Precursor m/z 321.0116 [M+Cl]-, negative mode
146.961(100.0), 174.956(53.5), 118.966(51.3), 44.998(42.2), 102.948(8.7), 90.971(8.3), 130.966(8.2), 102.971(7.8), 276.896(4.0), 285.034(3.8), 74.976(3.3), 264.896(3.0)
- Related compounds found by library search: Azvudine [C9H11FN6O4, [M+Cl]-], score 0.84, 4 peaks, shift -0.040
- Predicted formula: C14H10N2O3S
- Annotated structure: O=C(OC)c1csc(C(=O)c2c[nH]c3ccccc23)n1
- Which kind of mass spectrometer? Orbitrap ID-X, MSn scans merged into one pseudo-MS2
- Which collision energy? merged NCE 15/20/40/60
